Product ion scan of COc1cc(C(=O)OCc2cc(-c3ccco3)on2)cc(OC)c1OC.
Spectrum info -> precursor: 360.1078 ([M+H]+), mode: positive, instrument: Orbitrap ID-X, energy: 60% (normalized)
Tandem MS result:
- 30-100%: 79.0537	124.0514 [C7H8O2+]	139.0749 [C8H11O2+]	152.0464 [C8H8O3+]	195.0648 [C10H11O4+]
- 5-30%: 53.0382	81.0330	81.0694	95.0486	96.0565	109.0643 [C7H9O+]	122.0357 [C7H6O2+]	137.0228	167.0697 [C9H11O3+]	185.0807 [C9H13O4+]
